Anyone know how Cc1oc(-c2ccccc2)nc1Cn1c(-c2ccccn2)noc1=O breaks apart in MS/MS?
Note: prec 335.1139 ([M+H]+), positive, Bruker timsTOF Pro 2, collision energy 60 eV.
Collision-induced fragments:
77.0399	10
104.0502	100
172.0767	6
